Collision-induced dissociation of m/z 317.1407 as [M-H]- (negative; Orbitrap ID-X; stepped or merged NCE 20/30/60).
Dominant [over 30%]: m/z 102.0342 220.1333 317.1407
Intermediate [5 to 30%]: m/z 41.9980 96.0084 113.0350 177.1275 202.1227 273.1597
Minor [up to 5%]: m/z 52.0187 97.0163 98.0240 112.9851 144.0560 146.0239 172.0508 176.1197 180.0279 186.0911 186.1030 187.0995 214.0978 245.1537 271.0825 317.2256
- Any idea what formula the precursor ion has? C19H17N4O-
- Which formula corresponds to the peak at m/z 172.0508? C9H6N3O-
- Which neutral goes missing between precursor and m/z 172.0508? C10H11N
- Empirical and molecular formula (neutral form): C19H18N4O
- Compute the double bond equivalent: 13
- Deduced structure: CC(C)n1cnc2cc(CNC(=O)c3ccc(C#N)cc3)ccc21
- Can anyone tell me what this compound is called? 4-CYANO-N-{[1-(PROPAN-2-YL)-1H-1,3-BENZODIAZOL-5-YL]METHYL}BENZAMIDE
